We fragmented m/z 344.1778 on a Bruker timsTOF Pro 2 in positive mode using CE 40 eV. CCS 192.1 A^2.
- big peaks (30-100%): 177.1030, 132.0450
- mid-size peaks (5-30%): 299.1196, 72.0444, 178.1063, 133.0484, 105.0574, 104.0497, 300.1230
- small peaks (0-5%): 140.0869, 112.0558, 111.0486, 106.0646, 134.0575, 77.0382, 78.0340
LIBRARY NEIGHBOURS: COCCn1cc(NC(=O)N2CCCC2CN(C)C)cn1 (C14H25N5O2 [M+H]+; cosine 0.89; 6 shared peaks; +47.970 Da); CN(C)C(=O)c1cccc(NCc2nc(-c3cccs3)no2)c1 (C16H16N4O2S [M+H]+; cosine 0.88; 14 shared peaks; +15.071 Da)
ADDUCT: [M+H]+
NEUTRAL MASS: 343.1696
FORMULA: C19H22FN3O2
FRAGMENTS: 299.1196 C17H16FN2O2+; 140.0869 C8H11FN+; 105.0574 C7H7N+; 104.0497 C7H6N+; 72.0444 C3H6NO+
NAME: 4-({[ethyl(4-fluorophenyl)carbamoyl]methyl}amino)-N,N-dimethylbenzamide
SMILES: N(CC)(C(=O)CNc1ccc(C(=O)N(C)C)cc1)c1ccc(F)cc1
